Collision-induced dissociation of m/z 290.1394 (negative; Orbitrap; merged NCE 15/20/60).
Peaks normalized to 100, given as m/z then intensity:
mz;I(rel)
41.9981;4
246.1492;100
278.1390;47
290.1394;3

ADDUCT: [M-H]-
CANDIDATE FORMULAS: C16H21NO4 (-1.3 ppm), C10H22N5O3P (+2.2 ppm), C17H22FNS (+3.4 ppm), C9H21N7O2S (-3.7 ppm), C9H18FN7O3 (+4.0 ppm); 9 CHNOPSFCl formulas within 5 ppm
FORMULA: C16H21NO4
SMILES: COC1CCCCC1NC(=O)c1cccc(CC(=O)O)c1
